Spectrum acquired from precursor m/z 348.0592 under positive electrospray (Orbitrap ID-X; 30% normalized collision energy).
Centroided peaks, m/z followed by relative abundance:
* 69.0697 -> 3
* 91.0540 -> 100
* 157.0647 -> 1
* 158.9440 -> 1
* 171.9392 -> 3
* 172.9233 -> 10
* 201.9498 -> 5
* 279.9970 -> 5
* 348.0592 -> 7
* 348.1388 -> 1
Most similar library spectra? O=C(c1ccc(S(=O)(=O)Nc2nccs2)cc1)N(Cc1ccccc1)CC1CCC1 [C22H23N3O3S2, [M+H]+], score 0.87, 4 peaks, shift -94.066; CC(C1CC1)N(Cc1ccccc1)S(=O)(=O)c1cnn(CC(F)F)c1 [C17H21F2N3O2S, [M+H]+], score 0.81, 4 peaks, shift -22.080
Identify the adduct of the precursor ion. [M+H]+
Anyone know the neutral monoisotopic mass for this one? 347.0521
Proposed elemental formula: C17H18BrNO2
Double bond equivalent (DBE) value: 9
Enter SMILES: O=C(c1ccc(Br)o1)N(Cc1ccccc1)CC1CCC1
Name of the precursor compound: N-benzyl-5-bromo-N-(cyclobutylmethyl)-2-furamide
